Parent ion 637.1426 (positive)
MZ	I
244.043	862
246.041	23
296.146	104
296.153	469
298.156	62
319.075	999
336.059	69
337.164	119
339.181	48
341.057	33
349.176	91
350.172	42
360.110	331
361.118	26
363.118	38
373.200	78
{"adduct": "[2M+H]+", "formula": "C15H14N2O4S", "smiles": "Cc1csc(C(=O)Nc2ccc(C(=O)NCC(=O)O)cc2)c1", "name": "2-{[4-(4-methylthiophene-2-amido)phenyl]formamido}acetic acid", "instrument": "Bruker timsTOF Pro 2", "collision_energy": "20 eV", "ccs": "252.2"}
